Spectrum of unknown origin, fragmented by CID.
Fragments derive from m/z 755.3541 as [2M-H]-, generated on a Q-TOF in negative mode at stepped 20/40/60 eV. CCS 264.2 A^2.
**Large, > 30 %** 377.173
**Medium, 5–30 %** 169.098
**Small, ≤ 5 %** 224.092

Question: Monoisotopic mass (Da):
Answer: 378.1791
Question: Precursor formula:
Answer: C38H51N4O12-
Question: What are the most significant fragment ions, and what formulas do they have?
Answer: 377.173 C19H25N2O6-, 169.098 C8H13N2O2-
Question: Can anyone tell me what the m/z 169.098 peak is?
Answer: C8H13N2O2-
Question: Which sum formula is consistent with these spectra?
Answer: C19H26N2O6
Question: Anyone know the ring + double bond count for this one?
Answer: 8
Question: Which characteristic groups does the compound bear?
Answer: carboxylic acid; amide; lactam; methoxy; benzene ring
Question: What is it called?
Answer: 3-(3,4-dimethoxyphenyl)-3-[2-(2-oxoazepan-1-yl)acetamido]propanoic acid
Question: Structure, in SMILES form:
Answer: COc1ccc(C(CC(=O)O)NC(=O)CN2CCCCCC2=O)cc1OC
